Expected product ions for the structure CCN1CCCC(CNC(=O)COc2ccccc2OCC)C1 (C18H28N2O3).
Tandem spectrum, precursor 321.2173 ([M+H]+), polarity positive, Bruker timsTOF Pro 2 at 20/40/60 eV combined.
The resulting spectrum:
ProductMz = 72.081 82.066 84.081 96.081 98.097 110.097 112.113 124.113 125.120 126.128 141.139 155.118 169.134 184.157 321.219
I(rel) = 31 20 58 69 24 124 186 43 30 55 20 41 138 46 999
ann = [C4H10N+] [C5H8N+] [C5H10N+] [C6H10N+] [C6H12N+] [C7H12N+] [C7H14N+] [C8H14N+] [C8H15N+] [C8H16N+] [C8H17N2+] [C8H15N2O+] [C9H17N2O+] [C10H20N2O+] [C18H29N2O3+]
CCS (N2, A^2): 176.4
